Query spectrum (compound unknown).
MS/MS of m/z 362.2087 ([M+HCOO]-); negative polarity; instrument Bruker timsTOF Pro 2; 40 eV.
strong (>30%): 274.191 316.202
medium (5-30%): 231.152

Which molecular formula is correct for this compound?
C18H27N3O2
Write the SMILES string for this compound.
CC(=O)NCCNC(=O)CN1CCCCC1Cc1ccccc1
